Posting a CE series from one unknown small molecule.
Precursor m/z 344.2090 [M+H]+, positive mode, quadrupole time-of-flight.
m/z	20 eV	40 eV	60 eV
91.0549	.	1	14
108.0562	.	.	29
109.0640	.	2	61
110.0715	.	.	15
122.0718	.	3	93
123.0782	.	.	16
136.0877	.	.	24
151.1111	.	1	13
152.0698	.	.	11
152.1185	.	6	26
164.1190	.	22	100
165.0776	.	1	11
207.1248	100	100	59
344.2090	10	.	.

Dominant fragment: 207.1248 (C10H15N4O+) at low energy, 164.1190 (C9H14N3+) at high energy.
Top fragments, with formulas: 207.1248 C10H15N4O+; 165.0776 C7H9N4O+; 164.1190 C9H14N3+; 152.1185 C8H14N3+; 152.0698 C8H10NO2+; 136.0877 C7H10N3+; 122.0718 C6H8N3+; 110.0715 C5H8N3+. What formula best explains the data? C18H25N5O2. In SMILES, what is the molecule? COc1ccccc1CNC(=O)NCCc1nnc2n1CCCCC2.
